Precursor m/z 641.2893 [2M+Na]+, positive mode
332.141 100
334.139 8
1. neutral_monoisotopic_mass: 309.1511
2. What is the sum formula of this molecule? C15H23N3O2S
3. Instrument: Bruker timsTOF Pro 2
4. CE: stepped 20/40/60 eV
5. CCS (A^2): 250.3
